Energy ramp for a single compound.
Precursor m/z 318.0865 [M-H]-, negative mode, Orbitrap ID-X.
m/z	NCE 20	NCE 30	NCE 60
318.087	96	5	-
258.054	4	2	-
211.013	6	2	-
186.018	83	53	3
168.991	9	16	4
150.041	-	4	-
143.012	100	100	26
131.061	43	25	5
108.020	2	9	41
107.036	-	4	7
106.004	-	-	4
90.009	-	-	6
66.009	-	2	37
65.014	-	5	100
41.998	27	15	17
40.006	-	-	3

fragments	186.018 C5H5ClN5O-, 168.991 C5H2ClN4O-, 143.012 C4H4ClN4-, 131.061 C8H7N2-, 66.009 C2N3-, 41.998 CNO-
formula	C13H14ClN7O
name	Benzamil
smiles	NC(=NCc1ccccc1)NC(=O)c1nc(Cl)c(N)nc1N
